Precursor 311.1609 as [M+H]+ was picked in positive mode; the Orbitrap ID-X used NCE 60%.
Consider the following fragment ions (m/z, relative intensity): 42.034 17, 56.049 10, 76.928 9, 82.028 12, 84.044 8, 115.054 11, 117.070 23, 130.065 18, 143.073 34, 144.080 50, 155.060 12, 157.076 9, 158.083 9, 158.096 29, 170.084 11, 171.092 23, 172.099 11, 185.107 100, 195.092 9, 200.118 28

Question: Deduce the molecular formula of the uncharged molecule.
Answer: C16H18N6O
Question: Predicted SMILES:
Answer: Cn1cc(-c2ccc(CCNC(=O)c3cn(C)nn3)cc2)cn1
